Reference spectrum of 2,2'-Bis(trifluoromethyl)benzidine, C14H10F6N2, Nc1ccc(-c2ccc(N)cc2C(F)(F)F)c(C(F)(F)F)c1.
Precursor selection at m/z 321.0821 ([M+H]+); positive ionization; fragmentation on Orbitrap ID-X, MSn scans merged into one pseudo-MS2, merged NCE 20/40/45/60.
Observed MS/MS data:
intense [over 30%]: [321.0819 [C14H11F6N2+] 232.0805 [C13H10F2N2+] 281.0695 [C14H9F4N2+] 235.0601 [C13H8F3N+]]
moderate [5 to 30%]: [261.0629 [C14H8F3N2+] 185.0635 231.0727 [C13H9F2N2+] 284.0492 [C14H7F5N+] 241.0570 234.0523 [C13H7F3N+] 188.0430 212.0743 [C13H9FN2+] 254.0584 216.0618 [C13H8F2N+]]
faint [up to 5%]: [244.0366 252.0866 [C13H11F3N2+] 264.0427 [C14H6F4N+] 192.0681 215.0540 [C13H7F2N+] 157.0446]
